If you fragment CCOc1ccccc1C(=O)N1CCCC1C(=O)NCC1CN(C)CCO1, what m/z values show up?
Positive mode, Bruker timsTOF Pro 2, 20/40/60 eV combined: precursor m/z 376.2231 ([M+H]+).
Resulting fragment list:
strong (>30%): 376.2236 149.0610 121.0659 121.0296
medium (5-30%): 246.1135 218.1188 131.0503
